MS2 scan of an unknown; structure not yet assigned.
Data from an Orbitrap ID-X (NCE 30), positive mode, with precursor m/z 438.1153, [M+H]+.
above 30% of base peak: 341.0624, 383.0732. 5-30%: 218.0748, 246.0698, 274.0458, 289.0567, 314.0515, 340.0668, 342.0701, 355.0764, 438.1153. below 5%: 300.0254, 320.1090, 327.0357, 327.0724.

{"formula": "C22H20ClN5OS", "smiles": "C#CCNC(=O)CC1N=C(c2ccc(Cl)cc2)c2c(sc(C)c2C)-n2c(C)nnc21", "name": "(+)-JQ1 PA"}
